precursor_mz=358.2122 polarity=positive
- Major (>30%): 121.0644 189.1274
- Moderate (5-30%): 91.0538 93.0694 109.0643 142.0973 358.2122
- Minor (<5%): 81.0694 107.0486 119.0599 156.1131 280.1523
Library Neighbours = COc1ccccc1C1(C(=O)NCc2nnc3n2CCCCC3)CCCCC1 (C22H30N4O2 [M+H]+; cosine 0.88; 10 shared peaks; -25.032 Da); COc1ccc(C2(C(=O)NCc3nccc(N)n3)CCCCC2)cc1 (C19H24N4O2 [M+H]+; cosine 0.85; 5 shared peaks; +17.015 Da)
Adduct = [M+H]+
Candidate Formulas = C20H27N3O3 (-0.9 ppm), C11H29FN7O3P (-1.2 ppm), C16H31F3NO2P (+1.3 ppm), C15H27F4N3O2 (+2.8 ppm), C13H24FN9O2 (+3.4 ppm); 19 CHNOPSFCl formulas within 5 ppm
Formula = C20H27N3O3
Fragments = 189.1274 C13H17O+, 121.0644 C8H9O+, 91.0538 C7H7+
Smiles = COc1ccccc1C1(C(=O)N2CCN3C(=O)NCC3C2)CCCCC1
Instrument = Orbitrap ID-X
Collision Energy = merged NCE 15/20/60
